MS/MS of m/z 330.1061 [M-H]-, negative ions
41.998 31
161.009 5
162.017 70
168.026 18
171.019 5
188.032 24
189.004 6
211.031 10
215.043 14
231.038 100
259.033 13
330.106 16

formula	C14H16F3N3O3
fragments	171.019 C9H3N2O2-; 41.998 CNO-
smiles	CC(NC(=O)c1c[nH]c(=O)c(C(F)(F)F)c1)C(=O)N1CCCC1
instrument	Orbitrap ID-X
collision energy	45% (normalized)
